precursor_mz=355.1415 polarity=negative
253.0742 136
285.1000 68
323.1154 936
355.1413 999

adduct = [M-H]-
neutral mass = 356.1485
formula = C18H20N4O4
neutral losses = CH4O (methanol) to 323.1154
smiles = COC(=O)Nc1cccc(NC(=O)c2ccnc(NC(=O)C(C)C)c2)c1
name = methyl N-{3-[2-(2-methylpropanamido)pyridine-4-amido]phenyl}carbamate
instrument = Bruker timsTOF Pro 2
collision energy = 20 eV
ccs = 196.9
